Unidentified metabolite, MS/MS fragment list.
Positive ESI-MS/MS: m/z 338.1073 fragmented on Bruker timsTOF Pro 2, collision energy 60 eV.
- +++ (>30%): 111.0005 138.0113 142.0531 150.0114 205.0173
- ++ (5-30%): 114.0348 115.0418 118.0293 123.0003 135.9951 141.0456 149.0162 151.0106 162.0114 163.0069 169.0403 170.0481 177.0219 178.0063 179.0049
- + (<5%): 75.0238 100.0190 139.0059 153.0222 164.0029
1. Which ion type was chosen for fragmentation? [M+H]+
2. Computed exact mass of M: 337.0993
3. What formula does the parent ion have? C16H18ClFN3O2+
4. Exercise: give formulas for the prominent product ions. 177.0219 C9H6ClN2+; 169.0403 C7H6FN2O2+; 114.0348 C5H5FNO+; 100.0190 C4H3FNO+; 75.0238 C3H4FO+
5. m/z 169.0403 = C7H6FN2O2+
6. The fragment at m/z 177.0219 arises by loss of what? C7H12FNO2
7. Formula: C16H17ClFN3O2
8. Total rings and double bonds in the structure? 9
9. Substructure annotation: amide, benzene ring, pyrazole, aryl chloride
10. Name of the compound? 4-[1-(2-chlorophenyl)-1H-pyrazole-4-carbonyl]-2-(fluoromethyl)-1,4-oxazepane
11. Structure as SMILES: O=C(c1cnn(-c2ccccc2Cl)c1)N1CCCOC(CF)C1
